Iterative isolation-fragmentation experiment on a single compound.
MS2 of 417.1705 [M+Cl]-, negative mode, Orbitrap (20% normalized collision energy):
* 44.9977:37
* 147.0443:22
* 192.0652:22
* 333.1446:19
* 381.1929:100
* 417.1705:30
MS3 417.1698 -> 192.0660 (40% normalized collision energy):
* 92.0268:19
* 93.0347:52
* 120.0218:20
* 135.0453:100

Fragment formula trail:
C21H26ClN4O3- -(C11H16ClN3)-> C10H10NO3-
{"formula": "C21H26N4O3", "smiles": "N(CC(=O)NCC1CCN(c2ccncc2)CC1)C(=O)c1cccc(OC)c1"}
